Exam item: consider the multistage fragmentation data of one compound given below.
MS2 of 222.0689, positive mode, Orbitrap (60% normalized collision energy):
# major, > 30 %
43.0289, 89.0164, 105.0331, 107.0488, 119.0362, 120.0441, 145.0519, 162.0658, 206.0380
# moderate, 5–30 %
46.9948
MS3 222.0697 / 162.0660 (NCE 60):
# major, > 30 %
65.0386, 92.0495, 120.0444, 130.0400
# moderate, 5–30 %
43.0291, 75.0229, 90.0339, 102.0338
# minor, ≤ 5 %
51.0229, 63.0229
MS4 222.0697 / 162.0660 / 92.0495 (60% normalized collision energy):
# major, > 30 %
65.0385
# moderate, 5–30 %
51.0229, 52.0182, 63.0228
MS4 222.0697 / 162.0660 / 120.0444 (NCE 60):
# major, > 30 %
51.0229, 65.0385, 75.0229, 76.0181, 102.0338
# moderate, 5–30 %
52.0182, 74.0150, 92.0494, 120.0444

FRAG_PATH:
C10H12N3OS+, minus C2H4S gives C8H8N3O+, minus CH2N2 gives C7H6NO+
1. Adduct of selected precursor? [M+H]+
2. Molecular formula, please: C10H11N3OS
3. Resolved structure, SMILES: O(C)c1ccccc1-c1nc(SC)n[nH]1
